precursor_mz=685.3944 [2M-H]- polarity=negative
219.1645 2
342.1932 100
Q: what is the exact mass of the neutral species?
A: 343.2008
Q: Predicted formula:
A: C18H25N5O2
Q: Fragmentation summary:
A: 342.1932 C18H24N5O2-
Q: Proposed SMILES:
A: Cc1cc(CC(=O)N2CC(c3nc(C(C)C)n[nH]3)C(C3CC3)C2)no1
Q: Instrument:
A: Bruker timsTOF Pro 2
Q: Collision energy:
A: 20 eV
Q: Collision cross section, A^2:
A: 259.9
